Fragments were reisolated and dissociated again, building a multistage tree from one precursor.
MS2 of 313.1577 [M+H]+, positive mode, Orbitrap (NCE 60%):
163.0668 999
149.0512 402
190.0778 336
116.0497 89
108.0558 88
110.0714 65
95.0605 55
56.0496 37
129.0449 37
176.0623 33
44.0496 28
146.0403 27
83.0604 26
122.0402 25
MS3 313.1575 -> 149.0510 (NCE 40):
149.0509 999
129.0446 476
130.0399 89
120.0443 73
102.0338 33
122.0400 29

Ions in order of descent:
C16H18FN6+ -(C8H12N4)-> C8H6FN2+
Question: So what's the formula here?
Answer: C16H17FN6
Question: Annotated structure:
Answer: Cn1cc(N2CCN(c3ncnc4c(F)cccc34)CC2)cn1
